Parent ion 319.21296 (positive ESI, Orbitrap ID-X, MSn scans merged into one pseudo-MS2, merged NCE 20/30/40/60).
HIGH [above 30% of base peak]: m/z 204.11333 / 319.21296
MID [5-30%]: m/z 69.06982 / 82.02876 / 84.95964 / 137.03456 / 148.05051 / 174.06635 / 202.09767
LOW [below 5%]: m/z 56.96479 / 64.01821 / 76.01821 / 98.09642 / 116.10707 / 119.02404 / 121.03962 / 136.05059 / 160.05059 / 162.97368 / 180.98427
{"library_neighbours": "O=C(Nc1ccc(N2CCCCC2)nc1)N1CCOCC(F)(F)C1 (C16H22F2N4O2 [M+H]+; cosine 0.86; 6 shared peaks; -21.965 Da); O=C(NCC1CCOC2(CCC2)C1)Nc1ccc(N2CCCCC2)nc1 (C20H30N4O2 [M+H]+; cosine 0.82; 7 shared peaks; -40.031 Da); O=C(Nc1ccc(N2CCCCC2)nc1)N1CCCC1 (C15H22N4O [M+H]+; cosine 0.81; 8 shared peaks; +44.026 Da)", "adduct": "[M+H]+", "formula": "C17H26N4O2", "precursor_ion": "C17H27N4O2+", "fragments": "204.11333 C11H14N3O+; 202.09767 C11H12N3O+; 148.05051 C7H6N3O+", "smiles": "CCC1(O)CCN(C(=O)Nc2ccc(N3CCCCC3)nc2)C1"}
